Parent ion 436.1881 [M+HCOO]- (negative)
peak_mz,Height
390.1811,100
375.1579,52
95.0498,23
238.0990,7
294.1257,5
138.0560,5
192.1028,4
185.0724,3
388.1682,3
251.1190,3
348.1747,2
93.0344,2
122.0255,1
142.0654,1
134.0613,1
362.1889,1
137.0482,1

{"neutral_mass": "391.1896", "formula": "C23H25N3O3", "fragments": "390.1811 C23H24N3O3-, 294.1257 C17H16N3O2-, 238.0990 C14H12N3O-, 138.0560 C7H8NO2-, 95.0498 C6H7O-", "neutral_losses": "CH2O2 (formic acid from the adduct) to 390.1811", "name": "2,5-dimethyl-N-[1-(2-methylquinoline-3-carbonyl)piperidin-4-yl]furan-3-carboxamide", "smiles": "Cc1cc(C(=O)NC2CCN(C(=O)c3cc4ccccc4nc3C)CC2)c(C)o1", "instrument": "Bruker timsTOF Pro 2", "collision_energy": "40 eV", "ccs": "213.8"}
